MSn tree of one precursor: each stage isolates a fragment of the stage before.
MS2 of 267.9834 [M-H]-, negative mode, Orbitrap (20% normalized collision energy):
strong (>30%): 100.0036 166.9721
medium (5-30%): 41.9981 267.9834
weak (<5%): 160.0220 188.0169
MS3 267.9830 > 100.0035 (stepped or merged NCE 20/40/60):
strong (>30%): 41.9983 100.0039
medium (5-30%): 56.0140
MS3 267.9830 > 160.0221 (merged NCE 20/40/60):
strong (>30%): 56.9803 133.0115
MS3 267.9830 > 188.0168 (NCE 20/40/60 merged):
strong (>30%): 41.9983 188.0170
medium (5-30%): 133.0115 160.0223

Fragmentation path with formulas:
C11H7ClNO3S- -(C8H5ClS)-> C3H2NO3-
C11H7ClNO3S- -(C2HClO3)-> C9H6NS-
C11H7ClNO3S- -(CHClO2)-> C10H6NOS-
Which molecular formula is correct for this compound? C11H8ClNO3S. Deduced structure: O=C(O)CNC(=O)c1sc2ccccc2c1Cl.
